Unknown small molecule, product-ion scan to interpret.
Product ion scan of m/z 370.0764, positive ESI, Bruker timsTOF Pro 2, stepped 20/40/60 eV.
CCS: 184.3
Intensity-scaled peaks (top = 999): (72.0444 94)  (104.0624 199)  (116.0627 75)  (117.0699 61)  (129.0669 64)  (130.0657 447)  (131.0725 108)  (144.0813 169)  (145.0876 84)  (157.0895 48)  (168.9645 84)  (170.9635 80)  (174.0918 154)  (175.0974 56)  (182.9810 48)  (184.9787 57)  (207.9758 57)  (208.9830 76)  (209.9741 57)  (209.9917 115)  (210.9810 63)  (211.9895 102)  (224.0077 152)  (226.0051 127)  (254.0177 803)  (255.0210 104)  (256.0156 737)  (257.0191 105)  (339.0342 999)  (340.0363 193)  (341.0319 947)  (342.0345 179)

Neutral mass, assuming [M+H]+: 370.0764 - 1.0073 = 369.0691 Da.
The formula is C15H20BrN3O3 (+0.9 ppm, RDBE 7).
Candidate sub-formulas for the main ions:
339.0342 C14H16BrN2O3+, loss of methylamine (CH5N)
254.0177 C11H13BrNO+, loss of C4H8N2O2
144.0813 C10H10N+, loss of C5H11BrN2O3
130.0657 C9H8N+, loss of C6H13BrN2O3
104.0624 C8H8+, loss of C7H13BrN3O3
Note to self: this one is CNC(=O)NC(=O)CCN1CCOC(c2cccc(Br)c2)C1, C15H20BrN3O3.
